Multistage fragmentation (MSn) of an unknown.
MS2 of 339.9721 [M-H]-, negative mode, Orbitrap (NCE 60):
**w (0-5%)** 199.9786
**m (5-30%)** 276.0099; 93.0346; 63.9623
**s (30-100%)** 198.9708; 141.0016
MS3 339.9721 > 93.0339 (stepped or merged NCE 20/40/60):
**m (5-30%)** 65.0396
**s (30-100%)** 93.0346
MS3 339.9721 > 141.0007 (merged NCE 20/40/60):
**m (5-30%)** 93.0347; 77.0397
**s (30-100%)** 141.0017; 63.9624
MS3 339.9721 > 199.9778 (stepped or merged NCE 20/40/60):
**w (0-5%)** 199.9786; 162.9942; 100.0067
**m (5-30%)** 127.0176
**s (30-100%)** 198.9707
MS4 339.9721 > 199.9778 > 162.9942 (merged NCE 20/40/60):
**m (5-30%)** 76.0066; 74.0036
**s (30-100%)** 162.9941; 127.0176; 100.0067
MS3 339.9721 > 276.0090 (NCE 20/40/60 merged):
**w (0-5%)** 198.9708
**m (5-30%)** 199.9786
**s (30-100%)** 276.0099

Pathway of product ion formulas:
C13H8Cl2N3O2S- -(C7H3Cl2N3)-> C6H5O2S-
C13H8Cl2N3O2S- -(C6H4O2S)-> C7H4Cl2N3- -(ClH2)-> C7H2ClN3-
Top-ranked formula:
C13H9Cl2N3O2S
Report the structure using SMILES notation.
O=S(=O)(Nc1nc2cc(Cl)c(Cl)cc2[nH]1)c1ccccc1
